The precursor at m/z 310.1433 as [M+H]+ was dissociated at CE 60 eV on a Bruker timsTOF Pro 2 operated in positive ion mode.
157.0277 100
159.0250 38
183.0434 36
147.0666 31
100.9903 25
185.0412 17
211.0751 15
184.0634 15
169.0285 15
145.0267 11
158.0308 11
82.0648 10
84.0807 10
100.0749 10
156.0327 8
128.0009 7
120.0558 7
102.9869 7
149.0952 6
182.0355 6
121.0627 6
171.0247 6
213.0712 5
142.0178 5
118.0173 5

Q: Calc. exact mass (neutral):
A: 309.1356
Q: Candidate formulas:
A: C14H20ClN5O (+1.2 ppm), C12H16FN7O2 (+3.5 ppm), C12H25ClN3O2P (-4.1 ppm), C17H18F3NO (+6.4 ppm); 34 CHNOPSFCl formulas within 10 ppm
Q: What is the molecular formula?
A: C14H20ClN5O
Q: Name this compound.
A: 1'-(6-amino-5-chloropyrimidin-4-yl)-[1,3'-bipiperidin]-2-one
Q: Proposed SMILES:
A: C1CCCC(=O)N1C1CCCN(c2ncnc(N)c2Cl)C1
